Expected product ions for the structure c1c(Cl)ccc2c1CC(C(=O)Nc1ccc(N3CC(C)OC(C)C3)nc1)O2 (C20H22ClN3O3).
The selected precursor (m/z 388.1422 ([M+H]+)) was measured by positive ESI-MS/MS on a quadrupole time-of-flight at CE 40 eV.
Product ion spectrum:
- 176.082  49
- 302.106  76
- 330.101  100
- 342.138  24
- 370.132  30
- 388.142  28
Collision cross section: 205.1
